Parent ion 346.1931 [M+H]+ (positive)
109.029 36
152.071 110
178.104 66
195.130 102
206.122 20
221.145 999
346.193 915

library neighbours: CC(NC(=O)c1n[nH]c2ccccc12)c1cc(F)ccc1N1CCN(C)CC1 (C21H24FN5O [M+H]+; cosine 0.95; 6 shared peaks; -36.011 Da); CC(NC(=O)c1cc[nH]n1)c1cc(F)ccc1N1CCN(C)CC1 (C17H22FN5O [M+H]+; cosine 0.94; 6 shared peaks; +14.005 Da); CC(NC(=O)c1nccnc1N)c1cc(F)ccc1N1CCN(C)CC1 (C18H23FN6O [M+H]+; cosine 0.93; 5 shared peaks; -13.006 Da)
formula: C19H24FN3O2
groups: amide, tertiary amine, aniline nitrogen, benzene ring, piperazine, furan, aryl fluoride
smiles: C1CN(C)CCN1c1ccc(F)cc1C(C)NC(=O)c1occc1C
instrument: Bruker timsTOF Pro 2
collision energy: 20 eV
ccs: 180.4
